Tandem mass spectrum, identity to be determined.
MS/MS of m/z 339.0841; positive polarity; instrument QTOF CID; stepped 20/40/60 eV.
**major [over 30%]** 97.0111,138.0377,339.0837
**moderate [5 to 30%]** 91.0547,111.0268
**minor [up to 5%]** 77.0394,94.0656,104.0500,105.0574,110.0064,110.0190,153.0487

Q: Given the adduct [M+H]+, what is the neutral mass? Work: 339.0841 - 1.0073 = 338.0768 Da.
With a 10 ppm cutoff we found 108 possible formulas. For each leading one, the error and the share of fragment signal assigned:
C15H16ClFN4S 0.0 ppm, 100%
C12H19FN2O4S2 -0.6 ppm, 100%
C10H13F3N6O2S -1.3 ppm, 100%
C15H18N2O3S2 +2.8 ppm, 100%
Coverage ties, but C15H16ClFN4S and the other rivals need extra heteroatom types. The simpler C15H18N2O3S2 is right (+2.8 ppm; RDBE 8).
Product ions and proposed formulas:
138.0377 C7H8NS+, loss of C8H11NO3S
111.0268 C6H7S+, loss of C9H12N2O3S
110.0190 C6H6S+, loss of C9H13N2O3S
110.0064 C5H4NS+, loss of C10H15NO3S
91.0547 C7H7+, loss of C8H12N2O3S2
77.0394 C6H5+, loss of C9H14N2O3S2; phenyl
Structural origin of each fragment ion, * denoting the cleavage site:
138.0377 *Cc1nc(C2CC2)cs1
91.0547 *c1ccc(C)cc1*
So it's COc1ccc(C)cc1S(=O)(=O)NCc1nc(C2CC2)cs1, which fits C15H18N2O3S2.
Other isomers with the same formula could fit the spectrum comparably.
